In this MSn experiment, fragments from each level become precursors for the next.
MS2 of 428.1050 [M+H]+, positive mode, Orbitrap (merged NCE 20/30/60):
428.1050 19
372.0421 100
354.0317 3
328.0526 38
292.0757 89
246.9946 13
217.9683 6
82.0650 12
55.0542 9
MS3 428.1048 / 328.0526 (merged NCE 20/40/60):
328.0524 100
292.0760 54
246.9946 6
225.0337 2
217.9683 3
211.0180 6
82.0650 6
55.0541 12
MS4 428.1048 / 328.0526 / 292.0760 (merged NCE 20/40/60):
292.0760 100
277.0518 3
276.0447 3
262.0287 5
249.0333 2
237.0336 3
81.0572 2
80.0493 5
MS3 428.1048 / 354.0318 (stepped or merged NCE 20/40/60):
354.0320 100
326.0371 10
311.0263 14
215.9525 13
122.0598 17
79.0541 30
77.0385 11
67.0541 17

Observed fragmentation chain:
C18H21Cl2FN5O2+, minus C5H8O2 gives C13H13Cl2FN5+, minus ClH gives C13H12ClFN5+
C18H21Cl2FN5O2+, minus C4H10O gives C14H11Cl2FN5O+
1. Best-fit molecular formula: C18H20Cl2FN5O2
2. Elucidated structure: CC(C)(C)OC(=O)N1C2CCC1CN(c1nc(Cl)nc3c(F)c(Cl)ncc13)C2
3. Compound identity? TERT-BUTYL 3-(2,7-DICHLORO-8-FLUOROPYRIDO[4,3-D]PYRIMIDIN-4-YL)-3,8-DIAZABICYCLO[3.2.1]OCTANE-8-CARBOXYLATE
